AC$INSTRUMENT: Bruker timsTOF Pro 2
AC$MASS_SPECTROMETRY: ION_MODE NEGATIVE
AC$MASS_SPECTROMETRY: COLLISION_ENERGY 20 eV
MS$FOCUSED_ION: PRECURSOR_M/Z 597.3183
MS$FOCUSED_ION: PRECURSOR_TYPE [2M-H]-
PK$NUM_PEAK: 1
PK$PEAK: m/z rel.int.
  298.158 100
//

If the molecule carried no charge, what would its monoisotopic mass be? 299.1634. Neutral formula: C17H21N3O2.
